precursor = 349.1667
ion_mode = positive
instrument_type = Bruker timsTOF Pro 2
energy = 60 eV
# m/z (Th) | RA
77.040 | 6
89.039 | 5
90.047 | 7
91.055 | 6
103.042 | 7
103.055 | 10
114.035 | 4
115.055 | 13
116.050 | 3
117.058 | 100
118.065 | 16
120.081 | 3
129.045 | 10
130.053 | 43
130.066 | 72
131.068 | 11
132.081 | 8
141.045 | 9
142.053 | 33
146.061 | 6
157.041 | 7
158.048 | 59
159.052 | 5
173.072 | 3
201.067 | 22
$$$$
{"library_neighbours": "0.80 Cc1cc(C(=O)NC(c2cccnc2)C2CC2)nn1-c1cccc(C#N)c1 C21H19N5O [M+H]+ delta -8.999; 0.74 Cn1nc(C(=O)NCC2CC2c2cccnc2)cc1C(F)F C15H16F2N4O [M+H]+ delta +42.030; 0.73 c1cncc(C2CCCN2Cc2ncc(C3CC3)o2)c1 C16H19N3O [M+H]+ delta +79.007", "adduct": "[M+H]+", "neutral_mass": "348.1586", "formula": "C20H20N4O2", "fragments": "158.048 C9H6N2O+, 130.066 C9H8N+, 117.058 C8H7N+", "smiles": "c1ccncc1C1CC1CNC(=O)c1ccn(-c2ccc(OC)cc2)n1"}
